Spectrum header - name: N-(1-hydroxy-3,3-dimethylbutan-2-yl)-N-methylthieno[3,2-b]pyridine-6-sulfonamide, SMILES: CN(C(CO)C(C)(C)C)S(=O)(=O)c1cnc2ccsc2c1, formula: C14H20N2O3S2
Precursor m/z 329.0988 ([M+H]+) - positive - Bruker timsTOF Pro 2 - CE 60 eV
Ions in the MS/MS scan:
123.014 ... 4
124.022 ... 8
134.007 ... 12
135.014 ... 100
151.009 ... 4
152.017 ... 8
229.010 ... 4
CCS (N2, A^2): 175.1
